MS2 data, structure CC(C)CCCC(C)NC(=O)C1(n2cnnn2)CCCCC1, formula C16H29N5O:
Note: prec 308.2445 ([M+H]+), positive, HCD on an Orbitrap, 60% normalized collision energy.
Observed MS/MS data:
55.0540 63 C4H7+
57.0696 100 C4H9+
71.0852 56 C5H11+
81.0695 67 C6H9+
83.0852 55 C6H11+
87.0913 31
126.0909 43 C7H12NO+
144.0440 78
